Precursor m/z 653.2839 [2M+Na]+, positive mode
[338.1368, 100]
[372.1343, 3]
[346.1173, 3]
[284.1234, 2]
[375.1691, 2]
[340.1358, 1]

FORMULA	C18H21NO4
GROUPS	amide; methoxy; benzene ring
SMILES	COc1cccc(C(=O)NC(c2ccccc2)C(OC)OC)c1
INSTRUMENT	Bruker timsTOF Pro 2
COLLISION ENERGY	40 eV
CCS	260.8
